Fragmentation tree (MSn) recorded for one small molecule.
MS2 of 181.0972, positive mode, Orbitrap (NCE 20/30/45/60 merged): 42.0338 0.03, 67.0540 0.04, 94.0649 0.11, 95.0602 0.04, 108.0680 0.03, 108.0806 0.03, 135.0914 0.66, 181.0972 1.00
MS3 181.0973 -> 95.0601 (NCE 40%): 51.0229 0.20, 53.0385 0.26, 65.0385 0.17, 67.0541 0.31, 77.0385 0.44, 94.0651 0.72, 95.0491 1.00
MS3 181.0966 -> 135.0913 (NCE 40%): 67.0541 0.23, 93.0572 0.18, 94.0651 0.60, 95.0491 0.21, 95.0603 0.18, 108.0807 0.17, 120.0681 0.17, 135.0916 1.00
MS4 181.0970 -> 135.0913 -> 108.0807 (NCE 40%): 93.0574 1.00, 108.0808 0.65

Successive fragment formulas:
C9H13N2O2+ -(C4H6O2)-> C5H7N2+
C9H13N2O2+ -(CH2O2)-> C8H11N2+ -(CHN)-> C7H10N+
Question: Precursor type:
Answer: [M+H]+
Question: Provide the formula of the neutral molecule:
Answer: C9H12N2O2
Question: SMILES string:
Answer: Cn1cc2c(n1)CCCC2C(=O)O
